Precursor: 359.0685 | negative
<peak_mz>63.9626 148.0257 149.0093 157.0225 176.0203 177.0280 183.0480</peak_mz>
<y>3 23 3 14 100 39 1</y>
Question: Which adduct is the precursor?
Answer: [M-H]-
Question: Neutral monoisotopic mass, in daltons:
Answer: 360.0755
Question: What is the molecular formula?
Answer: C15H15F3N2O3S
Question: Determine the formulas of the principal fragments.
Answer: 177.0280 C6H4F3N2O-; 63.9626 O2S-
Question: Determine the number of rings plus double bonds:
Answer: 8
Question: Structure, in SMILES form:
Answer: CCc1ccc(CS(=O)(=O)Nc2cc(C(F)(F)F)c[nH]c2=O)cc1
Question: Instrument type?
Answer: Bruker timsTOF Pro 2
Question: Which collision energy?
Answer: 40 eV
Question: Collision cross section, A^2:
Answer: 171.3
